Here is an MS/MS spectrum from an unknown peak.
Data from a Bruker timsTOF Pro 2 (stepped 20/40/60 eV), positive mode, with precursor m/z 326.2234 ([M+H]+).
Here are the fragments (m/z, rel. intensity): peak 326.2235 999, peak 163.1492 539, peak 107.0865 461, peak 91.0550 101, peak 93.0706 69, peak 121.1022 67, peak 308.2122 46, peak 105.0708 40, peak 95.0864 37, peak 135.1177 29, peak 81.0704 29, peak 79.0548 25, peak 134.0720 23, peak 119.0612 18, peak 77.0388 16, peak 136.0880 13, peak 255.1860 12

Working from [M+H]+: M = 326.2234 - 1.0073 = 325.2161 Da.
Accurate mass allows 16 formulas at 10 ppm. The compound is C20H27N3O (+2.2 ppm, 9 rings plus double bonds).
Subformula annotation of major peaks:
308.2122 C20H26N3+, loss of water (H2O)
163.1492 C12H19+, loss of C8H9N3O
121.1022 C9H13+, loss of C11H15N3O
107.0865 C8H11+, loss of C12H17N3O
Q: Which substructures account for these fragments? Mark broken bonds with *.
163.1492 *C12CC3CC(C)(C1)CC(C)(C3)C2
The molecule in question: 6-(3,5-dimethyladamantane-1-carbonyl)-5H,6H,7H,8H-pyrido[4,3-d]pyrimidine (C20H27N3O), SMILES CC12CC3CC(C)(C1)CC(C(=O)N1CCc4ncncc4C1)(C3)C2.
